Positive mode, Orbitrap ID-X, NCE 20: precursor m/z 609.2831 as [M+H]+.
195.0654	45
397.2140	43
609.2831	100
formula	C33H40N2O9
rdbe	15
class	Alkaloids and derivatives / Yohimbine alkaloids
name	reserpine
smiles	COC(=O)C1C2CC3c4[nH]c5cc(OC)ccc5c4CCN3CC2CC(OC(=O)c2cc(OC)c(OC)c(OC)c2)C1OC
